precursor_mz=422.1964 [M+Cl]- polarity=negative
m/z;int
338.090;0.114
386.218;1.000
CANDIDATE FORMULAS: C20H29N5O3 (-0.1 ppm), C11H31FN9O3P (-0.4 ppm), C16H34FNO8 (+0.4 ppm); 23 CHNOPSFCl formulas within 5 ppm
FORMULA: C20H29N5O3
FRAGMENTS: 386.218 C20H28N5O3-
CLASS: Piperazines
SMILES: COc1ccccc1N1CCN(CCCNc2cc(=O)n(C)c(=O)n2C)CC1
NAME: urapidil
INSTRUMENT: Orbitrap ID-X
COLLISION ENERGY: NCE 20
